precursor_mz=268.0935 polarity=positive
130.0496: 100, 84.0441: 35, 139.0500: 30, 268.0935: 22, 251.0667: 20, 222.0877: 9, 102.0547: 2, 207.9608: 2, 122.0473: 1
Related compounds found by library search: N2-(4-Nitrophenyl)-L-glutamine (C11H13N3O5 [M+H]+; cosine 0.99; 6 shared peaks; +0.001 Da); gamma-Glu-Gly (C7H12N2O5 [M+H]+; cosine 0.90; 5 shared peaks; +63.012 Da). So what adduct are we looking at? [M+H]+. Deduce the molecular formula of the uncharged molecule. C11H13N3O5. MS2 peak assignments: 139.0500 C6H7N2O2+, 130.0496 C5H8NO3+, 84.0441 C4H6NO+. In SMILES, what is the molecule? NC(CCC(=O)Nc1ccc([N+](=O)[O-])cc1)C(=O)O. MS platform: Orbitrap ID-X. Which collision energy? NCE 15.
